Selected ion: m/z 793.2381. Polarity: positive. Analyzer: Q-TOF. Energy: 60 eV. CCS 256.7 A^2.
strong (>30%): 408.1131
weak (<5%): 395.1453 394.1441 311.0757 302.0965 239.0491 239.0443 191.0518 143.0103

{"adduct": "[2M+Na]+", "neutral_mass": "385.1238", "formula": "C20H17F2N3O3", "smiles": "Cc1nc(COc2ccccc2C(=O)N2CCCc3c(F)ccc(F)c32)no1", "name": "5,8-difluoro-1-{2-[(5-methyl-1,2,4-oxadiazol-3-yl)methoxy]benzoyl}-1,2,3,4-tetrahydroquinoline"}
